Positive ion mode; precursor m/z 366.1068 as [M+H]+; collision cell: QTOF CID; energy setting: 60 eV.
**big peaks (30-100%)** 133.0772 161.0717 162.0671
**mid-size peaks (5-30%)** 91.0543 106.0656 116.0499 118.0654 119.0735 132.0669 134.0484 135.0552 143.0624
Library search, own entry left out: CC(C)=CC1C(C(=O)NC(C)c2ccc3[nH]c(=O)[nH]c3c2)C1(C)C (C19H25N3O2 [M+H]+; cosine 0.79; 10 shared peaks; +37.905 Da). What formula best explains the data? C17H14F3N3O3. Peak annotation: 135.0552 C7H7N2O+, 119.0735 C8H9N+, 118.0654 C8H8N+, 116.0499 C8H6N+, 91.0543 C7H7+. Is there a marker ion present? 91.0543 = benzyl/tropylium. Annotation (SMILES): CC(NC(=O)c1ccc(OC(F)(F)F)cc1)c1ccc2[nH]c(=O)[nH]c2c1.
